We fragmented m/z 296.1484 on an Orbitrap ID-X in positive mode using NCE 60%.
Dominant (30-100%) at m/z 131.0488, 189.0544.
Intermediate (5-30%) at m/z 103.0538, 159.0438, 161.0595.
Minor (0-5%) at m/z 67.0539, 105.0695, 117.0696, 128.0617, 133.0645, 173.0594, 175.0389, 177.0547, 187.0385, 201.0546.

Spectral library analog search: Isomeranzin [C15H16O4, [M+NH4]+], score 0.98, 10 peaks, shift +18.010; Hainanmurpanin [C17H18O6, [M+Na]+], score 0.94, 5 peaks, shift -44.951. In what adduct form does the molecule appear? [M+NH4]+. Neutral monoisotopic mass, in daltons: 278.1154. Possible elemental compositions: C9H19N4O4P (+0.7 ppm), C10H18F4O4 (+1.6 ppm), C15H18O5 (-3.1 ppm), C6H17F3N6OS (+3.3 ppm); 10 CHNOPSFCl formulas within 5 ppm. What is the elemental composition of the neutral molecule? C15H18O5. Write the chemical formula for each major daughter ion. 189.0544 C11H9O3+, 159.0438 C10H7O2+, 131.0488 C9H7O+. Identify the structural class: Phenylpropanoids and polyketides / Coumarins and derivatives. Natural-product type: Shikimates and Phenylpropanoids / Coumarins. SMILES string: COc1ccc2ccc(=O)oc2c1CC(O)C(C)(C)O. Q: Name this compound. Meranzin. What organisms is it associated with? Murraya paniculata, Phebalium tuberculosum, Murraya gleniei, Phebalium filifolium and others.
